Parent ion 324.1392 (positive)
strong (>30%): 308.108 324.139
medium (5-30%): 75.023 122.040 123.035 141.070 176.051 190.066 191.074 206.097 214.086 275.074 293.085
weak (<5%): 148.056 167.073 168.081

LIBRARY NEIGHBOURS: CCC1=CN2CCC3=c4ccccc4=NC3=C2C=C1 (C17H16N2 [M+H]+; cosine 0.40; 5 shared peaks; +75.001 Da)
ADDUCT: [M+H]+
CANDIDATE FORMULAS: C20H18FNO2 (-0.7 ppm), C12H20ClF2N5O (-1.6 ppm), C15H18F5NO (+3.3 ppm), C8H21F3N5O3P (-4.6 ppm); 21 CHNOPSFCl formulas within 5 ppm
FORMULA: C20H18FNO2
SMILES: CC(C)c1cc(O)c(-c2ccccc2)c(=O)n1-c1ccc(F)cc1
INSTRUMENT: Orbitrap ID-X, MSn scans merged into one pseudo-MS2
COLLISION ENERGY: NCE 20/40/60 merged
